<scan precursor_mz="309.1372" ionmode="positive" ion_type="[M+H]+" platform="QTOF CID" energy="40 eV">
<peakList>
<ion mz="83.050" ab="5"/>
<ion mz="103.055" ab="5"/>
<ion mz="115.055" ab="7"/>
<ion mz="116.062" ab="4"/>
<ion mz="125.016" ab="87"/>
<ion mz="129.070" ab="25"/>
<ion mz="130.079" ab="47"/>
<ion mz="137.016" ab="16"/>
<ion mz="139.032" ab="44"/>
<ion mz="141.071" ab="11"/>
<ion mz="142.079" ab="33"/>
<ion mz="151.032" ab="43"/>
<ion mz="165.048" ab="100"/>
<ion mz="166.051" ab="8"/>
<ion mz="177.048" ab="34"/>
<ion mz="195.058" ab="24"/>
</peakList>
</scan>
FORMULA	C16H21ClN2O2
SMILES	NC1CCN(C(=O)C2(c3cccc(Cl)c3)CCOCC2)C1
NAME	(3R)-1-[4-(3-chlorophenyl)oxane-4-carbonyl]pyrrolidin-3-amine
